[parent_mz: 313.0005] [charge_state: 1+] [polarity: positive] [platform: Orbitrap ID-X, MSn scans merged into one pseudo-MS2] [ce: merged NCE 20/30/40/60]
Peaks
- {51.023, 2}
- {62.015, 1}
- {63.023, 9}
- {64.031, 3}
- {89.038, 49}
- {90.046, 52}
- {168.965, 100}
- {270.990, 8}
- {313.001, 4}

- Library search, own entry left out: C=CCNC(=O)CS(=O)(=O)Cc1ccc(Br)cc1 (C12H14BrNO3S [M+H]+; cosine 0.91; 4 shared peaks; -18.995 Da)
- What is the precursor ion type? [M+H]+
- Formula: C12H13BrN2OS
- Write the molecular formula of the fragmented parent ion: C12H14BrN2OS+
- Major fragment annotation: 270.990 C10H12BrN2S+; 168.965 C7H6Br+; 90.046 C7H6+; 89.038 C7H5+
- Which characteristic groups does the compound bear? amide, thioether, benzene ring, aryl bromide
- Report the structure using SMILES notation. CC(=O)N1CCN=C1SCc1ccc(Br)cc1
